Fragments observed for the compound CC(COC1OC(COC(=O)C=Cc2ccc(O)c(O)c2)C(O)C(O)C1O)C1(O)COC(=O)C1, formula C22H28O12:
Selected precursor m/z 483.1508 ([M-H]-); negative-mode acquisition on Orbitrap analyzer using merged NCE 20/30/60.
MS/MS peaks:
over 30%: 133.0293, 135.0450, 161.0242, 179.0348, 251.0552, 281.0654. 5 to 30%: 341.0856, 483.1488.
